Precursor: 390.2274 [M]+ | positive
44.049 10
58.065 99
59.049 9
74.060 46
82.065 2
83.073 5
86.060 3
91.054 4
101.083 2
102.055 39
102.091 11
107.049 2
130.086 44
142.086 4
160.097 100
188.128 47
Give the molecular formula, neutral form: C22H32NO5+
Can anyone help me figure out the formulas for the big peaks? 188.128 C9H18NO3+; 160.097 C7H14NO3+; 130.086 C6H12NO2+; 74.060 C3H8NO+; 58.065 C3H8N+
The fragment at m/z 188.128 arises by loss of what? C13H14O2
Contained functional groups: ester, alcohol, quaternary ammonium, benzene ring, pyrrolidine
Resolved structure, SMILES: CCOC(=O)C[N+]1(C)CCC(OC(=O)C(O)(c2ccccc2)C2CCCC2)C1
Which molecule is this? Sofpironium
Instrument: Orbitrap ID-X
CE: NCE 60%
